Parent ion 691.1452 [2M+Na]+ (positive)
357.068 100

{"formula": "C13H13F3N2O5", "instrument": "Bruker timsTOF Pro 2", "collision_energy": "40 eV", "ccs": "236.7"}
